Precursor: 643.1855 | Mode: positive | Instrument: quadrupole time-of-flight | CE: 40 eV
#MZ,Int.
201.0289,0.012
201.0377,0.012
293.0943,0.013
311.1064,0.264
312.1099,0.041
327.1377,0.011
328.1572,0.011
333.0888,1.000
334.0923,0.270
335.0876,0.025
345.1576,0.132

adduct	[2M+Na]+
neutral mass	310.0987
formula	C14H18N2O4S
